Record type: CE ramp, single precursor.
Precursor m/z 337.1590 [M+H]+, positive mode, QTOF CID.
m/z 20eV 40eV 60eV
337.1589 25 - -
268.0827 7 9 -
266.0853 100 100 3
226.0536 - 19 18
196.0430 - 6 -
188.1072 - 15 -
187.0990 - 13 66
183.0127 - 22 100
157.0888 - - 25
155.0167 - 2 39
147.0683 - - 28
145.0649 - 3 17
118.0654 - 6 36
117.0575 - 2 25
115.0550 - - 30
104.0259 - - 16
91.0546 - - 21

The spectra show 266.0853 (C13H16NO3S+) as the strongest signal at low energy, with 183.0127 (C8H7O3S+) taking its place at high energy.
What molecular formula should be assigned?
C17H24N2O3S
Output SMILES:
CN(CCN(C(=O)c1cccc(S(C)(=O)=O)c1)C1CC1)C1CC1
